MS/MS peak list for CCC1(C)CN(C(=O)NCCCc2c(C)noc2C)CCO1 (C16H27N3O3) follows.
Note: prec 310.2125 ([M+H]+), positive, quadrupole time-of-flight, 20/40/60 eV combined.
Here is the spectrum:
112.113/4 C7H14N+, 130.123/100 C7H16NO+, 155.118/5 C8H15N2O+, 156.102/2 C8H14NO2+, 181.098/8 C9H13N2O2+, 242.152/4 C11H20N3O3+, 310.213/38 C16H28N3O3+
Collision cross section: 172.2
